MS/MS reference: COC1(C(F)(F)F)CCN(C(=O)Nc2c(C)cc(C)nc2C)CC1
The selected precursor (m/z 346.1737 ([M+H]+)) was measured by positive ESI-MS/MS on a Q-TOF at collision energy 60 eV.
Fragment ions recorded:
163.0870,1.00 = C9H11N2O+
135.0919,0.33 = C8H11N2+
94.0655,0.07 = C6H8N+
108.0811,0.05 = C7H10N+
119.0615,0.04
120.0680,0.03 = C7H8N2+
162.0793,0.02 = C9H10N2O+
133.0765,0.02 = C8H9N2+
148.0632,0.02 = C8H8N2O+
93.0576,0.02 = C6H7N+
120.0814,0.02
